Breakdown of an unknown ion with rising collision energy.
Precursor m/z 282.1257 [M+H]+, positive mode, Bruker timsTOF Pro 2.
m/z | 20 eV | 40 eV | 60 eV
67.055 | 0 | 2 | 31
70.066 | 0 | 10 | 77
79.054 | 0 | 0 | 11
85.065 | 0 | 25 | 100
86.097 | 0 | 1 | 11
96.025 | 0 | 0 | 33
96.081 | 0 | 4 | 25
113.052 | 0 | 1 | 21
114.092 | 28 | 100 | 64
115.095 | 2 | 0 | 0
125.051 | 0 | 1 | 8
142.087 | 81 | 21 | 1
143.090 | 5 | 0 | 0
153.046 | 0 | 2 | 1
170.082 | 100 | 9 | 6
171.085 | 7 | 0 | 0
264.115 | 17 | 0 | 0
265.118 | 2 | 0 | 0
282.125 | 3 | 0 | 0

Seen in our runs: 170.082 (C8H12NO3+) tops the low-energy scan, 85.065 (C5H9O+) tops the high-energy scan.
Main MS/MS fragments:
264.115 C13H15FN3O2+, 170.082 C8H12NO3+, 142.087 C7H12NO2+, 114.092 C6H12NO+, 113.052 C5H6FN2+, 96.081 C6H10N+, 96.025 C5H3FN+, 86.097 C5H12N+
Provide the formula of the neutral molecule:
C13H16FN3O3
Structural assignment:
O=C(CN1CCCCC(O)C1=O)Nc1ccc(F)cn1
